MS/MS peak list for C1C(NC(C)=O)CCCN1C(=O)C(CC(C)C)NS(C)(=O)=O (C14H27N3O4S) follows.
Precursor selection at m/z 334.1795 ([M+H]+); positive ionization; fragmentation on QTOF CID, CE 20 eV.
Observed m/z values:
- Intense, 30-100%: 143.118 [C7H15N2O+]; 292.169 [C12H26N3O3S+]; 334.180 [C14H28N3O4S+]
- Moderate, 5-30%: 84.081 [C5H10N+]; 164.075 [C6H14NO2S+]; 275.142 [C12H23N2O3S+]; 294.168
- Faint, 0-5%: 249.090
Ion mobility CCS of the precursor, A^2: 172.4
